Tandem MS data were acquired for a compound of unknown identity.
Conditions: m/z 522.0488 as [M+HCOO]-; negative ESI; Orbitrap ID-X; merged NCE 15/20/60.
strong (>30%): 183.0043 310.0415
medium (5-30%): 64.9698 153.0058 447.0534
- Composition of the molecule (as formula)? C19H16ClN5O6S
- Putative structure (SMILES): O=[N+]([O-])c1ccc(S(=O)(=O)N2CCN(c3ccnc4cc(Cl)ccc34)CC2)c([N+](=O)[O-])c1
- What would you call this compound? VR23
